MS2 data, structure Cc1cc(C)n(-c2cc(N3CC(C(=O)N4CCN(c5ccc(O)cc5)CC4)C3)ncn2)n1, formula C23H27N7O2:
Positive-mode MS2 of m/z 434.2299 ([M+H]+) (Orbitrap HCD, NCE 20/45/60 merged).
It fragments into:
Ion m/z;norm. int.;label
434.2296;100.0;C23H28N7O2+
202.1087;52.3;C10H12N5+
135.0437;11.5;
70.0647;10.1;C4H8N+
190.0862;9.9;C11H12NO2+
136.0753;9.0;C8H10NO+
179.1178;8.3;C10H15N2O+
241.0527;6.7;
191.1175;6.6;C11H15N2O+
256.1196;5.4;C13H14N5O+
148.0754;4.5;C9H10NO+
233.1286;4.0;C13H17N2O2+
124.0753;3.4;C7H10NO+
178.1096;2.7;
176.0943;2.6;C10H12N2O+
120.0440;2.4;C7H6NO+
177.1021;2.3;C10H13N2O+
159.0792;2.3;
135.0676;2.1;
